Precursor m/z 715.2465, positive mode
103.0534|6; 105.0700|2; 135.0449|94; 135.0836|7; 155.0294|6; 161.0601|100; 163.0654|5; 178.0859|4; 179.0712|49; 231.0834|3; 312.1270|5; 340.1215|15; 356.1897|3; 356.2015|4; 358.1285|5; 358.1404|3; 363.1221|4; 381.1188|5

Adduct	[2M+H]+
Formula	C19H19NO6
Precursor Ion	C38H39N2O12+
Smiles	COc1cc(C(=O)O)ccc1CCNC(=O)C1COc2ccccc2O1
Instrument	Bruker timsTOF Pro 2
Collision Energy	60 eV
Ccs	244.7
